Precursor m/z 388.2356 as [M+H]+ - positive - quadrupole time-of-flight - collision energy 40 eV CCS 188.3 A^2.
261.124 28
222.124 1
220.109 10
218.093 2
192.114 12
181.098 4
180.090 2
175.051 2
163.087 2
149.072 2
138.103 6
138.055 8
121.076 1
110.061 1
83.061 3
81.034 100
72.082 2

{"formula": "C20H29N5O3", "smiles": "CCN1C(=O)CC(C(=O)N(CCN(C)C)Cc2ccco2)C1c1nccn1C"}
